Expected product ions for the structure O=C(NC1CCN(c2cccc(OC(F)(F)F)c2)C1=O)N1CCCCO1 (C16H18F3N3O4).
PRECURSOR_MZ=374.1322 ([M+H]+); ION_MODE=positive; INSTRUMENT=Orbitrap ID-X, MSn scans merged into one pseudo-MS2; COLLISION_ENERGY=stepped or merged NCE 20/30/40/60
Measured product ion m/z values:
Product m/z;Relative intensity;ion
88.0754;999;C4H10NO+
130.0650;22;C9H8N+
176.0706;20;C10H10NO2+
188.0317;31;C8H5F3NO+
190.0473;93;C8H7F3NO+
244.0580;52;C11H9F3NO2+
259.0688;52;C11H10F3N2O2+
287.0641;94;C12H10F3N2O3+
374.1321;36;C16H19F3N3O4+
